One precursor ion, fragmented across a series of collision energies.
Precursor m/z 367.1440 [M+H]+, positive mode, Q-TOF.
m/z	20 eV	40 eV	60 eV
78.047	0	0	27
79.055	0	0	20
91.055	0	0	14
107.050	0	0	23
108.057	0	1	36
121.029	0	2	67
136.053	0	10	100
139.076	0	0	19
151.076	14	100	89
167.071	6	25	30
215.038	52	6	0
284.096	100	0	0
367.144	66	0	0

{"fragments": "284.096 C13H18NO4S+, 215.038 C9H11O4S+, 151.076 C9H11O2+, 139.076 C8H11O2+, 107.050 C7H7O+, 91.055 C7H7+", "formula": "C16H22N4O4S", "smiles": "COc1cc(C)c(S(=O)(=O)N2CCCC2c2nncn2C)cc1OC"}
